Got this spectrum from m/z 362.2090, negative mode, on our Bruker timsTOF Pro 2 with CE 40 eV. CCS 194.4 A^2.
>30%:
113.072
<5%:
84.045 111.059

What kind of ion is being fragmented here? [M+HCOO]-. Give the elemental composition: C18H27N3O2. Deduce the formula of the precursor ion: C19H28N3O4-. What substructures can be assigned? lactam, urea, benzene ring. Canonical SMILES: CCC(CC)C(NC(=O)NCC1CCC(=O)N1)c1ccccc1.
